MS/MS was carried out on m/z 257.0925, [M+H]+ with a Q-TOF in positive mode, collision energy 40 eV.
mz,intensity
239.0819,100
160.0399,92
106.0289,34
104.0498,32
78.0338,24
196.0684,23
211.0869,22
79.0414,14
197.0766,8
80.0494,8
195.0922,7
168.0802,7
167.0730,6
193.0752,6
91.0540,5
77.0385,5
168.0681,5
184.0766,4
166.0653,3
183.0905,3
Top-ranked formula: C14H12N2O3
SMILES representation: Cc1ccc(NC(=O)c2cccnc2)c(C(=O)O)c1
